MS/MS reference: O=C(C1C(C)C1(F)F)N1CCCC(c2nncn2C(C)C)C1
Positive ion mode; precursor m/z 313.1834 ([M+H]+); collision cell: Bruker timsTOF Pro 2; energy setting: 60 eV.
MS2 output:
MZ: 124.0875 ab: 100; MZ: 153.1139 ab: 24; MZ: 71.0297 ab: 20; MZ: 96.0559 ab: 13; MZ: 82.0404 ab: 11; MZ: 136.0870 ab: 10; MZ: 99.0243 ab: 8; MZ: 151.0986 ab: 7; MZ: 91.0356 ab: 6; MZ: 122.0717 ab: 6; MZ: 119.0307 ab: 5; MZ: 83.0479 ab: 4; MZ: 108.0561 ab: 4; MZ: 120.0558 ab: 4; MZ: 92.0495 ab: 3; MZ: 121.0629 ab: 3; MZ: 65.0204 ab: 3; MZ: 69.0339 ab: 2; MZ: 134.0721 ab: 2; MZ: 203.1296 ab: 2
Collision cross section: 168.6
